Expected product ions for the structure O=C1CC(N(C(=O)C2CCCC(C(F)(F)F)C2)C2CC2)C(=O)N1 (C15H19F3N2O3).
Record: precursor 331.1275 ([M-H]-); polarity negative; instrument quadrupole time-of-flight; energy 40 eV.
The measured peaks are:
strong (>30%): 153.0672
medium (5-30%): 96.0091 98.0252 125.0361 125.0412 194.0992 234.1122 331.1260
